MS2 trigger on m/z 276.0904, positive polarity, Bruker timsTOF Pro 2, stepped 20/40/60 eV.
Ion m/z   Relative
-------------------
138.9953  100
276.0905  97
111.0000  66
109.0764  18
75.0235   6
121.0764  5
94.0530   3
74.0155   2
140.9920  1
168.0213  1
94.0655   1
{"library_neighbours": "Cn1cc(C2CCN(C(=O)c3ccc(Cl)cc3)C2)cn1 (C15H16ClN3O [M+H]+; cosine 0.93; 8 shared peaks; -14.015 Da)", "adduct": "[M+H]+", "formula": "C14H14ClN3O", "precursor_ion": "C14H15ClN3O+", "fragments": "138.9953 C7H4ClO+, 121.0764 C7H9N2+, 111.0000 C6H4Cl+, 109.0764 C6H9N2+, 75.0235 C6H3+", "smiles": "c12ncn(C)c1CCN(C(=O)c1cccc(Cl)c1)C2"}
